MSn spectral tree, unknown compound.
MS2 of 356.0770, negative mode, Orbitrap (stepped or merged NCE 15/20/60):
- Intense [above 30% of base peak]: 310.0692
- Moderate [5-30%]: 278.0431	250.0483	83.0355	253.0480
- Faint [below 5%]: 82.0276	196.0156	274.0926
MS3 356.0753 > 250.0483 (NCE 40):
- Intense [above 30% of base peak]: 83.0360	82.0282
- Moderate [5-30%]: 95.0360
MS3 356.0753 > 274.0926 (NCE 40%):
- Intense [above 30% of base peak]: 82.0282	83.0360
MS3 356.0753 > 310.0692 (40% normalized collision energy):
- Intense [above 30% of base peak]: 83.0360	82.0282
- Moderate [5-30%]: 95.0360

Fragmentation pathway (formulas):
C13H15ClN5O5- -(CH3ClO2)-> C12H12N5O3-
C13H15ClN5O5- -(CH2O2)-> C12H13ClN5O3-
1. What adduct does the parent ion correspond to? [M+HCOO]-
2. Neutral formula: C12H14ClN5O3
3. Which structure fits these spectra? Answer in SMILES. COc1cc(CNc2ncn[nH]2)cc(Cl)c1OCC(N)=O
4. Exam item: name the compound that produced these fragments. 2-{2-chloro-6-methoxy-4-[(1H-1,2,4-triazol-3-ylamino)methyl]phenoxy}acetamide
